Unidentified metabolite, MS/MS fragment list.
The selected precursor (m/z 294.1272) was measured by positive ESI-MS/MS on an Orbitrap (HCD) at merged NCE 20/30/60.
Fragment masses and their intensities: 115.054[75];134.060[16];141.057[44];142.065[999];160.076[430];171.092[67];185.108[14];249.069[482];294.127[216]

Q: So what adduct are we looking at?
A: [M+H]+
Q: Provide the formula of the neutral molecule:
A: C14H19N3O2S
Q: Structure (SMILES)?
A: CN(C)S(=O)(=O)CCNCc1cccc2cccnc12
Q: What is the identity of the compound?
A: N,N-dimethyl-2-{[(quinolin-8-yl)methyl]amino}ethane-1-sulfonamide
